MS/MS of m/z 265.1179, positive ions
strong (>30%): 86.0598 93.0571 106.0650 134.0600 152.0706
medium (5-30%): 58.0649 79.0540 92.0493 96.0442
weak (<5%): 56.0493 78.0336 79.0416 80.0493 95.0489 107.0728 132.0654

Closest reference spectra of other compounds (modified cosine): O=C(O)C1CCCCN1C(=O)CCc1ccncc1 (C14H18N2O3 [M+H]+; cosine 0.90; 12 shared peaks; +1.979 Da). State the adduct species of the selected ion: [M+H]+. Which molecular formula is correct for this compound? C13H16N2O4. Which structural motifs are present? carboxylic acid; amide; pyridine; morpholine. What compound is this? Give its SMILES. O=C(O)C1COCCN1C(=O)CCc1cccnc1. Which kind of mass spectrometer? Orbitrap ID-X. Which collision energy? NCE 60.
